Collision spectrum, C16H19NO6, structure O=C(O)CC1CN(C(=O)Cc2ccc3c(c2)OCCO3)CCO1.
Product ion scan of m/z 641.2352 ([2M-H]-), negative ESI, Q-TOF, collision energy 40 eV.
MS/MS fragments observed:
(144.0661, 48) C6H10NO3-, (149.0602, 5) C9H9O2-, (193.0504, 10) C10H9O4-, (320.1135, 100) C16H18NO6-
CCS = 236.8
